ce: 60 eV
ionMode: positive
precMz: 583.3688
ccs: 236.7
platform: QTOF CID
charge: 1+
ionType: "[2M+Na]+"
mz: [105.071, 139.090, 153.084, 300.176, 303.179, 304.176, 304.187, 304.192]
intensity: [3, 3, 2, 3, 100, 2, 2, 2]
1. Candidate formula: C14H24N4O2
2. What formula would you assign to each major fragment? 303.179 C14H24N4NaO2+
3. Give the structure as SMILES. Cc1nn(C)c(C)c1NC(=O)CN(C)CC1CCCO1
